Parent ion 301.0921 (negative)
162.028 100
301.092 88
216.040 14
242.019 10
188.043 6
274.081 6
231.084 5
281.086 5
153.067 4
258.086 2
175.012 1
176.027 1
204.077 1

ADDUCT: [M-H]-
NEUTRAL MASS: 302.0991
FORMULA: C12H13F3N4O2
RDBE: 7
SMILES: CC(C)N1C(=O)CC(Nc2ccc(C(F)(F)F)nn2)C1=O
INSTRUMENT: Bruker timsTOF Pro 2
COLLISION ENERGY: 20 eV
CCS: 164.6
